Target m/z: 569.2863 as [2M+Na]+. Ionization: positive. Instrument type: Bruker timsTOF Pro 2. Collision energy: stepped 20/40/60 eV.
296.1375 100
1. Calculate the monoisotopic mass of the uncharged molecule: 273.1477
2. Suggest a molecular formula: C15H19N3O2
3. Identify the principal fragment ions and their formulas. 296.1375 C15H19N3NaO2+
